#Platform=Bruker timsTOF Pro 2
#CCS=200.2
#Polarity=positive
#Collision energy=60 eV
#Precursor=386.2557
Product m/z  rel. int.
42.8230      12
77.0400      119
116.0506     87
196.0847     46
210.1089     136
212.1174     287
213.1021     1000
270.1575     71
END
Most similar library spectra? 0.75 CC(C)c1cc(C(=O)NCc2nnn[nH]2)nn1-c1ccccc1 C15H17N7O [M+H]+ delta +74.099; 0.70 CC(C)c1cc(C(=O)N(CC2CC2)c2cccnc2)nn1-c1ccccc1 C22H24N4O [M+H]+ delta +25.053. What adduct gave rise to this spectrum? [M+NH4]+. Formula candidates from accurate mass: C21H28N4O2 (+1.8 ppm), C11H29FN10OS (-3.2 ppm), C19H38Cl2O2 (-8.2 ppm); 41 CHNOPSFCl formulas within 10 ppm. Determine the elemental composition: C21H28N4O2. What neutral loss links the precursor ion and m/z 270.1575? C5H12N2O. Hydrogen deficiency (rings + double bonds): 10. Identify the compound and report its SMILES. CCC(CC)N(C(=O)c1cc2n(n1)CCCO2)C1CCCc2cccnc21. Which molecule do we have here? N-(pentan-3-yl)-N-(5,6,7,8-tetrahydroquinolin-8-yl)-5H,6H,7H-pyrazolo[3,2-b][1,3]oxazine-2-carboxamide.
